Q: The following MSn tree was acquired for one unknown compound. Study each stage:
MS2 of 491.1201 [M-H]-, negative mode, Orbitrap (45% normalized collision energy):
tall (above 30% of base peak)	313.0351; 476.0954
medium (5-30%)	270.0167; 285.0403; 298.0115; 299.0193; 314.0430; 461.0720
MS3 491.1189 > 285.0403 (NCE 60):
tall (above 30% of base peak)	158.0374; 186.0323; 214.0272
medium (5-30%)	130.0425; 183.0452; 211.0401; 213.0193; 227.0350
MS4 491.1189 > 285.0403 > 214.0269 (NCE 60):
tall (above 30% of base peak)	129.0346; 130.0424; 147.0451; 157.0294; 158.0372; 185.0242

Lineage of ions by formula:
C23H23O12- -(C8H14O6)-> C15H9O6-
- Give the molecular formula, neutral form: C23H24O12
- Chemical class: Benzenoids / Anthracenes
- Structure, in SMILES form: COc1c(OC2OC(CO)C(O)C(O)C2O)cc2c(c1O)C(=O)c1c(cc(C)c(O)c1OC)C2=O
- Chemical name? 3-(beta-D-Glucopyranosyloxy)-1,7-dihydroxy-2,8-dimethoxy-6-methyl-9,10-anthracenedione
- Which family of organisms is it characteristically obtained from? Fabaceae
